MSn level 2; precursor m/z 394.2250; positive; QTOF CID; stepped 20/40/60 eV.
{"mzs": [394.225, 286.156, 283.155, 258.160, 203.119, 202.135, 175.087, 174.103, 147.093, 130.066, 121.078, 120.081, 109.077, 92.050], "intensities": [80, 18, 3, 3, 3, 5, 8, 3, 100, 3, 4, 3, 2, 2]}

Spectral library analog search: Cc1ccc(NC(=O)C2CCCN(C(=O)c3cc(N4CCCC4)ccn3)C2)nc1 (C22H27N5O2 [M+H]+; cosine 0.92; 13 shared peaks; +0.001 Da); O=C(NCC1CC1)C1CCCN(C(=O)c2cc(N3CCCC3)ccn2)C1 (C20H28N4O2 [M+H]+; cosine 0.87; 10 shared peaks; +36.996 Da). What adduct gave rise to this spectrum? [M+H]+. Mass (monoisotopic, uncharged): 393.2165. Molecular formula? C22H27N5O2. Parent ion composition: C22H28N5O2+. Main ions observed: 286.156 C16H20N3O2+, 202.135 C12H16N3+, 175.087 C10H11N2O+, 174.103 C10H12N3+, 147.093 C9H11N2+, 121.078 C7H9N2+. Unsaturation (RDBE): 12. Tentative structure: Cc1cccc(NC(=O)C2CCCN(C(=O)c3cc(N4CCCC4)ccn3)C2)n1. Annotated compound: N-(6-methylpyridin-2-yl)-1-[4-(pyrrolidin-1-yl)pyridine-2-carbonyl]piperidine-3-carboxamide.
